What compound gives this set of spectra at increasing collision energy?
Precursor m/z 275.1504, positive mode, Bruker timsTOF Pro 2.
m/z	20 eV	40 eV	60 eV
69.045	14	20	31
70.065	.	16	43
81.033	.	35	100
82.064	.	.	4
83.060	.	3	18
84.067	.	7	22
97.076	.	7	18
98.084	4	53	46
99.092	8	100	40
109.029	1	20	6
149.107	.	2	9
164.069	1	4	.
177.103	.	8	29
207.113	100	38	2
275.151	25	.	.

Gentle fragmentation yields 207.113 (C11H15N2O2+) as the main ion, while stronger fragmentation makes 81.033 (C5H5O+) the main ion.
{"adduct": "[M+H]+", "fragments": "207.113 C11H15N2O2+, 177.103 C10H13N2O+, 109.029 C6H5O2+, 99.092 C5H11N2+, 98.084 C5H10N2+, 97.076 C5H9N2+, 84.067 C4H8N2+, 83.060 C4H7N2+", "formula": "C14H18N4O2", "smiles": "C(C(=O)N1CCN(C)C(c2ncc[nH]2)C1)c1ccoc1"}
